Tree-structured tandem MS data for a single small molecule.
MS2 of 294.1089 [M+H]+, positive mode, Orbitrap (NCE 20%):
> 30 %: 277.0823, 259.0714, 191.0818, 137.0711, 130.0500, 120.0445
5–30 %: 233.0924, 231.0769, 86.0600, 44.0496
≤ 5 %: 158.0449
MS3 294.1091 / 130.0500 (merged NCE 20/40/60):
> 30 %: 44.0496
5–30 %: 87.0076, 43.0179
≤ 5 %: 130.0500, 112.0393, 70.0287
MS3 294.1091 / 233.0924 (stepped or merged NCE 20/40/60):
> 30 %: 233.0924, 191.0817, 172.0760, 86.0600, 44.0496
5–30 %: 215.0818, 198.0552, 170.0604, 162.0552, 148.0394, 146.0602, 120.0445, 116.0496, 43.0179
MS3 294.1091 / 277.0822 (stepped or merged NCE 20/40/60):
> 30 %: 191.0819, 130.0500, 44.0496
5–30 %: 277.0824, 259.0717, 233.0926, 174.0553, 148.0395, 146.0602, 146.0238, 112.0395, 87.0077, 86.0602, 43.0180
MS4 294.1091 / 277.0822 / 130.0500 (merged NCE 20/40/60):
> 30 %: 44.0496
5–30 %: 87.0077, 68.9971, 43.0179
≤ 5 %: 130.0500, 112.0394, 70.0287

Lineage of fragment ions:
C13H16N3O5+, minus C8H8N2O2 gives C5H8NO3+
C13H16N3O5+, minus CH3NO2 gives C12H13N2O3+
C13H16N3O5+, minus H3N gives C13H13N2O5+, minus C8H5NO2 gives C5H8NO3+
Formula	C13H15N3O5
Class	Benzenoids / Benzene and substituted derivatives
Np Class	Alkaloids / Anthranilic acid alkaloids
Smiles	c1ccc(NC(=O)C(C)NC(=O)CC(=O)O)c(C(N)=O)c1
Name	3-[[1-(2-carbamoylanilino)-1-oxopropan-2-yl]amino]-3-oxopropanoic acid
Reported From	Penicillium chrysogenum
